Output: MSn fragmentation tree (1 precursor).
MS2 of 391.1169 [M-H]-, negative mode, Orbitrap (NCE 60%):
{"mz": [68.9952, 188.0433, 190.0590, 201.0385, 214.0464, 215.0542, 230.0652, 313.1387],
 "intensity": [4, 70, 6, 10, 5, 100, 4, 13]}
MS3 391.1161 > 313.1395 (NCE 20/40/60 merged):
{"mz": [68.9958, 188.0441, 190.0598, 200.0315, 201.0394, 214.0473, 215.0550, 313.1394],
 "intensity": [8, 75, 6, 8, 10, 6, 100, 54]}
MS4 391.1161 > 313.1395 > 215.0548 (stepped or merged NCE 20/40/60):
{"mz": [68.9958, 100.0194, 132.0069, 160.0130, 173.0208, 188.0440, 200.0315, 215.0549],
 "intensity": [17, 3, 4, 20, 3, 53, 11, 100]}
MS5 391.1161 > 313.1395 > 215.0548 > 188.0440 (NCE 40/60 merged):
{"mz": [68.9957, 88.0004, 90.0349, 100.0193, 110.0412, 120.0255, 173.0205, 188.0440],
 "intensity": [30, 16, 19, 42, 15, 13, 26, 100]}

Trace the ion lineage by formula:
C14H18F3N6O2S- -(CH2O2S)-> C13H16F3N6- -(C5H10N2)-> C8H6F3N4- -(CHN)-> C7H5F3N3-
Composition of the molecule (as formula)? C14H19F3N6O2S. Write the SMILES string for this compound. Cc1c(NCC2CCCN2S(C)(=O)=O)nn2c(C(F)(F)F)nnc2c1C.
